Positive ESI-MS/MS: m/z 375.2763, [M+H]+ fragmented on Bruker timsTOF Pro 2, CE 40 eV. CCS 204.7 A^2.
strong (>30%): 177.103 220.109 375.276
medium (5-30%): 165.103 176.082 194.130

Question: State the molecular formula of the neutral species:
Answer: C21H34N4O2
Question: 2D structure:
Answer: CC1(C)CCC(C)(CNC(=O)NCc2ccc(N3CCOCC3)nc2)CC1
